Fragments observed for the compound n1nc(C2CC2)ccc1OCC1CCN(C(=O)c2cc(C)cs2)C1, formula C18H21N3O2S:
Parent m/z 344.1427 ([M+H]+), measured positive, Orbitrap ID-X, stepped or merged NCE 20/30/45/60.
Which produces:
[{"mz": 125.005, "i": 1000} (C6H5OS+); {"mz": 208.079, "i": 656} (C11H14NOS+); {"mz": 246.124, "i": 69} (C13H16N3O2+); {"mz": 344.142, "i": 67} (C18H22N3O2S+); {"mz": 146.084, "i": 32} (C9H10N2+); {"mz": 110.060, "i": 21} (C6H8NO+)]
